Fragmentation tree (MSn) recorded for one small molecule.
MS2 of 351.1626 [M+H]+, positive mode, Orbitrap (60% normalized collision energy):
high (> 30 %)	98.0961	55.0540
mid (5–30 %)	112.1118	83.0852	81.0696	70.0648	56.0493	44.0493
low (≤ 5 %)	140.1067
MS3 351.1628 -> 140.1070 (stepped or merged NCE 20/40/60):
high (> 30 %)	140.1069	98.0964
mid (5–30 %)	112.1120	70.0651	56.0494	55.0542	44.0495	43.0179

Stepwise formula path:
C17H21F2N4O2+ -(C9H7F2N3O)-> C8H14NO+
Which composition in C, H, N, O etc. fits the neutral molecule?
C17H20F2N4O2
SMILES:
CC1CCCCN1C(=O)Cn1cc(COc2cc(F)cc(F)c2)nn1
